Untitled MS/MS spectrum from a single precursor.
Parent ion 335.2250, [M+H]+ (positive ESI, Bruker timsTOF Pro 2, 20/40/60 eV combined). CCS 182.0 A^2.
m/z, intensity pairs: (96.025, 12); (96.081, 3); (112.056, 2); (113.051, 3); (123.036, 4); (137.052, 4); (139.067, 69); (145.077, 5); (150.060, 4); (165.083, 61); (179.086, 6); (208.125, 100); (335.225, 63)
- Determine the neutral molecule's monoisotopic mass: 334.2169
- What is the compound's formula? C18H27FN4O
- Write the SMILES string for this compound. C1CN(c2ncccc2F)CCN1C(C)C(=O)N1CCCCCC1
